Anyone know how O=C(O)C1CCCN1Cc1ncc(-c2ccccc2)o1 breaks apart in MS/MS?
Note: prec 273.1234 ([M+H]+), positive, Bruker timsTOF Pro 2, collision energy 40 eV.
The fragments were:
[77.040,5] [C6H5+]|[100.077,16] [C5H10NO+]|[103.055,100]|[105.034,8]|[128.071,11] [C6H10NO2+]|[158.061,17] [C10H8NO+]
